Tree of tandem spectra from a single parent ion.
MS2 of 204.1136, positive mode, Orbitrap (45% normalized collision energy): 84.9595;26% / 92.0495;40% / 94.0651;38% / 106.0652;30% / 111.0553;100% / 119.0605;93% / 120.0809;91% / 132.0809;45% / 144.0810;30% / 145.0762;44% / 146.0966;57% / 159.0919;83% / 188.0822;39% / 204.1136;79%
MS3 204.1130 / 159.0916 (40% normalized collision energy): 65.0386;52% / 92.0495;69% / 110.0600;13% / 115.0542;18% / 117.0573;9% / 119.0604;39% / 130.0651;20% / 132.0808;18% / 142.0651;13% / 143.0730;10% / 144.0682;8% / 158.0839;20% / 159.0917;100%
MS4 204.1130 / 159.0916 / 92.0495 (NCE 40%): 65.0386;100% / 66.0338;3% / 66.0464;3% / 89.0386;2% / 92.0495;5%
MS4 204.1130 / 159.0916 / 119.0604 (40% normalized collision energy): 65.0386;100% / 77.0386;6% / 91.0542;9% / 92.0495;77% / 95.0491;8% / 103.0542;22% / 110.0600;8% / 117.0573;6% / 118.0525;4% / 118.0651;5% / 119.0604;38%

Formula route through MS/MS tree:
C11H14N3O+, minus CH3NO gives C10H11N2+, minus C4H5N gives C6H6N+
C11H14N3O+, minus CH3NO gives C10H11N2+, minus C3H4 gives C7H7N2+
{"adduct": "[M+H]+", "formula": "C11H13N3O", "smiles": "CC1CC(=O)NN=C1c1ccc(N)cc1"}
